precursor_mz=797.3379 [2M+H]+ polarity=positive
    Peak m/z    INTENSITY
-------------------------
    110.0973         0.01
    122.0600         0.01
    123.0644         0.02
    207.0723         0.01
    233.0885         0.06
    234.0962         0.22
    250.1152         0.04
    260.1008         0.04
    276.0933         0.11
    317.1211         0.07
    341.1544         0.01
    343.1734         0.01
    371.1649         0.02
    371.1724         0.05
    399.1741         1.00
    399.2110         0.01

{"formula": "C20H20F2N6O", "precursor_ion": "C40H41F4N12O2+", "fragments": "399.1741 C20H21F2N6O+, 250.1152 C13H14F2N3+, 233.0885 C13H11F2N2+", "groups": "amide; benzene ring; imidazole; aryl fluoride", "smiles": "O=C(NC1CCc2nc(-c3ccc(F)cc3F)cn2C1)c1cn(C2CCC2)nn1", "name": "1-cyclobutyl-N-[2-(2,4-difluorophenyl)-5H,6H,7H,8H-imidazo[1,2-a]pyridin-6-yl]-1H-1,2,3-triazole-4-carboxamide", "instrument": "Bruker timsTOF Pro 2", "collision_energy": "60 eV", "ccs": "279.4"}
